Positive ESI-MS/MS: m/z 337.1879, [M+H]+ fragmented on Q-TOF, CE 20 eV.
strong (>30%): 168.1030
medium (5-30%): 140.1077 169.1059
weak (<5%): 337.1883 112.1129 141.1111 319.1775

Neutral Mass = 336.1798
Formula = C16H24N4O4
Precursor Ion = C16H25N4O4+
Smiles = CC(C)(C(=O)O)n1ccc(NC(=O)CN2CCCCCCC2=O)n1
Name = 2-methyl-2-{3-[2-(2-oxoazocan-1-yl)acetamido]-1H-pyrazol-1-yl}propanoic acid
